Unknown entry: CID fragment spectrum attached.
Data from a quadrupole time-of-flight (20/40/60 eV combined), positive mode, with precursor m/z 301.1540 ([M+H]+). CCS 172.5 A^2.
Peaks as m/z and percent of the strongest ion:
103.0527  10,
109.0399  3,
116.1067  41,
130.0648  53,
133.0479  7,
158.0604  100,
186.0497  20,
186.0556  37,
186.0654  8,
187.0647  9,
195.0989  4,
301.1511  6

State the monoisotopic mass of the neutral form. 300.1474
Q: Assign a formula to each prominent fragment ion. 187.0647 C11H9NO2+, 186.0556 C11H8NO2+, 158.0604 C10H8NO+, 130.0648 C9H8N+, 116.1067 C6H14NO+
Write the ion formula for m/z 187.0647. C11H9NO2+
Elemental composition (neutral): C17H20N2O3
Double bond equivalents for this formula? 9
Give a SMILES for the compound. CN(CC1CC(O)C1)C(=O)Cc1cc2ccccc2[nH]c1=O
Which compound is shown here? N-methyl-2-(2-oxo-1,2-dihydroquinolin-3-yl)-N-{[(1s,3s)-3-hydroxycyclobutyl]methyl}acetamide
